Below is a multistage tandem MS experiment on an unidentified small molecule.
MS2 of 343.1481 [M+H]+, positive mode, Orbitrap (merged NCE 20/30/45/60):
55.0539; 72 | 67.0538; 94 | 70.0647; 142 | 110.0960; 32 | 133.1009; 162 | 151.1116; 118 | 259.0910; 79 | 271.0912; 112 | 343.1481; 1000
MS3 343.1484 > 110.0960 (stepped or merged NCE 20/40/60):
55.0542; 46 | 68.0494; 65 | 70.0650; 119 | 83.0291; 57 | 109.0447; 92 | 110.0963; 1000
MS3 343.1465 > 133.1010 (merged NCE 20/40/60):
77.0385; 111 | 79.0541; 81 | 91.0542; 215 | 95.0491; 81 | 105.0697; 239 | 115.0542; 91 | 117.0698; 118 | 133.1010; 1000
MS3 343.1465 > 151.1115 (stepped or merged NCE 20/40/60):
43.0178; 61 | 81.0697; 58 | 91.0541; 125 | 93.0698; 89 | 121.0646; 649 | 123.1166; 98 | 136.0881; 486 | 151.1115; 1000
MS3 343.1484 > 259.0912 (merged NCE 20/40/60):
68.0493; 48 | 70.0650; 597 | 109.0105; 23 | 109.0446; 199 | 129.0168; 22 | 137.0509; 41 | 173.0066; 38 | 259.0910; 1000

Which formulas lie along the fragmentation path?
C16H24FN2O3S+ -(C9H12FNO3S)-> C7H12N+
C16H24FN2O3S+ -(C5H8O)-> C11H16FN2O2S+
- Which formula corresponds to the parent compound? C16H23FN2O3S
- Structure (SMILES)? Cc1cc(F)ccc1S(=O)(=O)NC1CCN(C2CCOCC2)C1
